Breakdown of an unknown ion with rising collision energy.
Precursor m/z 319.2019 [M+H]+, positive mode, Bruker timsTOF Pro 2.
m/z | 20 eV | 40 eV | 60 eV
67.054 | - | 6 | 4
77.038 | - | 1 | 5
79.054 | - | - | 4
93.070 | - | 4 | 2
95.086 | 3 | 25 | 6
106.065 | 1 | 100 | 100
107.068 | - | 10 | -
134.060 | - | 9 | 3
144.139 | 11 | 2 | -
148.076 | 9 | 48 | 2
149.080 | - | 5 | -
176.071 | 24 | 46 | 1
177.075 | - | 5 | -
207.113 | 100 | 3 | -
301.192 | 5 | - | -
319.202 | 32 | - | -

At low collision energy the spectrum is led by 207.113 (C11H15N2O2+); at high energy, 106.065 (C7H8N+) takes over.
- Formula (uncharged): C18H26N2O3
- Output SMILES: CC(=O)Nc1ccc(CC(=O)N(C)C2CCC(CO)CC2)cc1
